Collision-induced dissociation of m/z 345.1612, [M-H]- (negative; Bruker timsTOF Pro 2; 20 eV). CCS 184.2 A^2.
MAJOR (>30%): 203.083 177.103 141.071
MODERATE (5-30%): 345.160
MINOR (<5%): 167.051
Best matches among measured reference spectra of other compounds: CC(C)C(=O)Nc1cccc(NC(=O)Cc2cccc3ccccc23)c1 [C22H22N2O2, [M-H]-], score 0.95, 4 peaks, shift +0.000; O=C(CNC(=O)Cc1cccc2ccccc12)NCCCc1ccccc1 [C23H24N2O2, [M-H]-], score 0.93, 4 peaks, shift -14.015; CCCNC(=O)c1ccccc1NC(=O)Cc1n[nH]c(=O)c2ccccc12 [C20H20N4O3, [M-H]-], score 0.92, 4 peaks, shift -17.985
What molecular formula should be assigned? C22H22N2O2
Q: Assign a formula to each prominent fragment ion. 203.083 C11H11N2O2-; 177.103 C10H13N2O-; 167.051 C12H7O-; 141.071 C11H9-
Molecular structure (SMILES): C(NC(=O)C(C)NC(=O)Cc1cccc2ccccc12)c1ccccc1
Which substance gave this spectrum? N-benzyl-2-[2-(naphthalen-1-yl)acetamido]propanamide
